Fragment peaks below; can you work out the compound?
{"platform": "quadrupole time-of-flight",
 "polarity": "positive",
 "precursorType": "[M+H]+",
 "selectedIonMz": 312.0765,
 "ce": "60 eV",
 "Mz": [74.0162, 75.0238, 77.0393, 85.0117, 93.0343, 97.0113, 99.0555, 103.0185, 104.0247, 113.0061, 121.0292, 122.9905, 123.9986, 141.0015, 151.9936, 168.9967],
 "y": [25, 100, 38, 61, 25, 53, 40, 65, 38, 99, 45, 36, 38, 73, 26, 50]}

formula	C11H13N5O4S
smiles	CCOC(=O)c1ccc(S(=O)(=O)Nc2nnn(C)n2)cc1
